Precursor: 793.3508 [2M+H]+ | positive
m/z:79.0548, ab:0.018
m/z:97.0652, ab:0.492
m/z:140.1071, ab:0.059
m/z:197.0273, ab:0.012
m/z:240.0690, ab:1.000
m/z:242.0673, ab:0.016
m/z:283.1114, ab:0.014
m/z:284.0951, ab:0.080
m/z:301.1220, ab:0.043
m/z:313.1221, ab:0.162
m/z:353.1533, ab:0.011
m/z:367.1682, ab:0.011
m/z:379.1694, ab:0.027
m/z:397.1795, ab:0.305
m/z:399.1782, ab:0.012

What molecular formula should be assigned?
C19H28N2O5S
Precursor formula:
C38H57N4O10S2+
Substructures:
amide, sulfonamide, benzene ring, morpholine
Give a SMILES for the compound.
Cc1cc(C(=O)N2CCOC3(CCCOC3)C2)cc(S(=O)(=O)N(C)C)c1C
Instrument:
Bruker timsTOF Pro 2
Which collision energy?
60 eV
Collision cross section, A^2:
265.7
